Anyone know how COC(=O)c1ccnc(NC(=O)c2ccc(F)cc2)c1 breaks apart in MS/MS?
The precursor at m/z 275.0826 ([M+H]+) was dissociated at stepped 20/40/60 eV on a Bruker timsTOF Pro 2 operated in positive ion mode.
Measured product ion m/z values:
74.0161 / 0.06; 75.0238 / 0.13; 76.0192 / 0.02; 95.0299 / 0.73 (C6H4F+); 104.0139 / 0.03; 108.0452 / 0.06; 123.0254 / 1.00 (C7H4FO+); 136.0400 / 0.14; 154.0505 / 0.05; 257.0729 / 0.52 (C14H10FN2O2+); 275.0836 / 0.47 (C14H12FN2O3+)
CCS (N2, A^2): 161.5
